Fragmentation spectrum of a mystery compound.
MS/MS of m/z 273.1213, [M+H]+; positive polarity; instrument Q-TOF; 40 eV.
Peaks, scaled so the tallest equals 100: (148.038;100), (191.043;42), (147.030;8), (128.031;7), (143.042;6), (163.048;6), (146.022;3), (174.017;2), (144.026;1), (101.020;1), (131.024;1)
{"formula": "C13H15F3N2O", "smiles": "CCC1(CNC(=O)c2ccncc2C(F)(F)F)CC1"}
